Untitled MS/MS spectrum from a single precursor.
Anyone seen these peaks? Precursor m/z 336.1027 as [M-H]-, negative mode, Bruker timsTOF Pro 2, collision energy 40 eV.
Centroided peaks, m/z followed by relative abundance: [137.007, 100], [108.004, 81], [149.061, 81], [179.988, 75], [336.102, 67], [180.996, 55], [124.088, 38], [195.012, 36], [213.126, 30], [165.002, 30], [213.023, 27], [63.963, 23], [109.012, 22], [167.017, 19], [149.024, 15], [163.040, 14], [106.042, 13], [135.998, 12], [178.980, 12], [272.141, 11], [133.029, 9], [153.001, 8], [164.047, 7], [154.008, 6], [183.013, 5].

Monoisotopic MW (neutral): 337.1096. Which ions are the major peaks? 213.023 C9H9O4S-, 195.012 C9H7O3S-, 180.996 C8H5O3S-, 165.002 C8H5O2S-, 149.061 C9H9O2-, 137.007 C7H5OS-, 124.088 C6H10N3-, 63.963 O2S-. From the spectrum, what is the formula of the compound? C15H19N3O4S. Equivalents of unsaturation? 8. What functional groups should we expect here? ester; methoxy; sulfonamide; benzene ring; pyrazole. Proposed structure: COC(=O)c1cccc(S(=O)(=O)Nc2c(C)c(C)nn2C)c1C.
